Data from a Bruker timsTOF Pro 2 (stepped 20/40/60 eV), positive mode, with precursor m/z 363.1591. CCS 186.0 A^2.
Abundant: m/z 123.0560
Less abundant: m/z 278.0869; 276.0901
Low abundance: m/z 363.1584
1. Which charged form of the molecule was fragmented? [M+H]+
2. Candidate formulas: C15H23F5O4 (+0.5 ppm), C18H23ClN4O2 (+2.4 ppm), C13H25F3N2O4S (+8.6 ppm), C11H28ClN4O5P (+8.9 ppm); 88 CHNOPSFCl formulas within 10 ppm
3. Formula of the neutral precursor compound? C18H23ClN4O2
4. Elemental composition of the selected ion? C18H24ClN4O2+
5. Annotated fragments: 276.0901 C14H15ClN3O+, 123.0560 C6H7N2O+
6. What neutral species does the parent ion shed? C4H9NO (morpholine) to 276.0901
7. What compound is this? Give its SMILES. Cc1c(C(=O)NCC(c2ccccc2Cl)N2CCOCC2)cnn1C
8. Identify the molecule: N-[2-(2-chlorophenyl)-2-(morpholin-4-yl)ethyl]-1,5-dimethyl-1H-pyrazole-4-carboxamide
